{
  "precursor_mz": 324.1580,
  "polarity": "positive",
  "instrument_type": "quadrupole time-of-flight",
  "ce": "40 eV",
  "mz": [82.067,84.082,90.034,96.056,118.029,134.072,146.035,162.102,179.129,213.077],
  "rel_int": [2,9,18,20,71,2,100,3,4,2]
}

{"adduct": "[M+H]+", "neutral_mass": "323.1495", "precursor_ion": "C16H18N7O+", "formula": "C16H17N7O", "rdbe": "12", "smiles": "O=C(c1ccc2[nH]nnc2c1)N1CCC(Nc2cccnn2)CC1"}
